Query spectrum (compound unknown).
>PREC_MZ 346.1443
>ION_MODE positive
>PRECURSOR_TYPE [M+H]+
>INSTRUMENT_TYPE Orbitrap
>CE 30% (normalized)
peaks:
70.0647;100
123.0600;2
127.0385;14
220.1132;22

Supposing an [M+H]+ ion, M works out to 346.1443 - 1.0073 = 345.1370 Da.
Of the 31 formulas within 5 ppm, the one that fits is C19H20FNO4 (-1.8 ppm, RDBE 10).
Assign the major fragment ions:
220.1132 C13H15FNO+, loss of C6H6O3
127.0385 C6H7O3+, loss of C13H14FNO
70.0647 C4H8N+, loss of C15H13FO4; pyrrolinium (proline/pyrrolidine immonium)
Bond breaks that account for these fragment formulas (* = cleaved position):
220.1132 *C1CCN(C(=O)CCc2ccccc2F)C1
127.0385 *Oc1cc(C)oc(=O)c1
70.0647 *C1CCN(*)C1
Identified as Cc1cc(OC2CCN(C(=O)CCc3ccccc3F)C2)cc(=O)o1 (molecular formula C19H20FNO4).
